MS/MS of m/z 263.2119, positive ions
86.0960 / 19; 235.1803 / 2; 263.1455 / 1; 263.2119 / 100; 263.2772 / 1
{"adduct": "[M]+", "formula": "C16H27N2O+", "fragments": "86.0960 C5H12N+", "smiles": "CC[N+](CC)(CC)CC(=O)Nc1c(C)cccc1C", "instrument": "Orbitrap ID-X", "collision_energy": "NCE 20%"}
